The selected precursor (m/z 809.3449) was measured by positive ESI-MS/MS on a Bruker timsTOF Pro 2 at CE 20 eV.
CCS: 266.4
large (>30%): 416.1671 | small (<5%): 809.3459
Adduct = [2M+Na]+
Formula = C19H22F3N5O
Fragments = 416.1671 C19H22F3N5NaO+
